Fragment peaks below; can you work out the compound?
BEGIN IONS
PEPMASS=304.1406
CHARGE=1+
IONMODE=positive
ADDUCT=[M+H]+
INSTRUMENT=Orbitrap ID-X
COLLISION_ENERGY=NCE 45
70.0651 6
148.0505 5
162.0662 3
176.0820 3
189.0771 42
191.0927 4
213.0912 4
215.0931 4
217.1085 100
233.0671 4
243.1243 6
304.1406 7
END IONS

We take [M+H]+, so the intact neutral weighs 304.1406 - 1.0073 = 303.1333 Da.
Within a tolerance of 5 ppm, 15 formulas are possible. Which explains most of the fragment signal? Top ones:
C14H17N5O3 +0.6 ppm, 100%
C7H23ClN7O2P -2.0 ppm, 74%
C14H25NO2S2 +2.2 ppm, 92%
C10H21F3N3O2P +3.2 ppm, 92%
The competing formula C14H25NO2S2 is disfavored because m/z 148.0505, explained by C14H17N5O3 as C7H6N3O+, is not a subformula ion of it.
The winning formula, C14H17N5O3, shows a +0.6 ppm deviation and RDBE 9.
Explained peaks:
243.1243 C13H15N4O+, loss of CH3NO2
217.1085 C11H13N4O+, loss of C3H5NO2
189.0771 C9H9N4O+, loss of C5H9NO2
148.0505 C7H6N3O+, loss of C7H12N2O2
70.0651 C4H8N+, loss of C10H10N4O3
Pieces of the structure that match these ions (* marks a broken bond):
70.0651 *CCNCC*
Spectrum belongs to pipemidic acid (C14H17N5O3); structure given as CCn1cc(C(=O)O)c(=O)c2cnc(N3CCNCC3)nc21.
